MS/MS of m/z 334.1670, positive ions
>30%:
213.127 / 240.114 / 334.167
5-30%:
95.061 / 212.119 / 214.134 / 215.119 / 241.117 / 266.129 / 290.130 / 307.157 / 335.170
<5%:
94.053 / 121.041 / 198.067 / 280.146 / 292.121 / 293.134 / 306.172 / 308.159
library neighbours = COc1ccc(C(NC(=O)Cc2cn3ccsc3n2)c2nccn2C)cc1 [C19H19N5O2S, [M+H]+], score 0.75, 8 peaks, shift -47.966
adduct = [M+H]+
neutral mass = 333.1590
formula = C19H19N5O
rdbe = 13
smiles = Cc1nnccc1C(=O)Nc1ccc(-c2cn3c(n2)CCCC3)cc1
instrument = Bruker timsTOF Pro 2
collision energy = 40 eV
ccs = 194.6
